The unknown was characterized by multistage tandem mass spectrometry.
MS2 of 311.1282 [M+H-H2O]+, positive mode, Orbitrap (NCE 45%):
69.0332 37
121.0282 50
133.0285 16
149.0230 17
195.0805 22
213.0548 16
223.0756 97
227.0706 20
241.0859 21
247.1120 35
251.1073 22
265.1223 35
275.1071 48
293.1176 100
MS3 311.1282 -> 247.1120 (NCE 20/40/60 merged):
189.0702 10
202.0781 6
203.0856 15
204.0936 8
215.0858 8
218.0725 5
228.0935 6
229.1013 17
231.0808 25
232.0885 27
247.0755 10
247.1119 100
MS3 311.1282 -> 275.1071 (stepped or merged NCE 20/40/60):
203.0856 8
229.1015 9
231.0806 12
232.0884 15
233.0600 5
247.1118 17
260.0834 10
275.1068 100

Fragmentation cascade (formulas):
C19H19O4+ -(CH4O3)-> C18H15O+
C19H19O4+ -(H4O2)-> C19H15O2+
Provide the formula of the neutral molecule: C19H20O5
Which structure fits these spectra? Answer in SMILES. c12cccc(O)c1C(O)C1(O)CCC3=C(C(=O)CC(C)C3)C1C2=O
Name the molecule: Panglimycin C
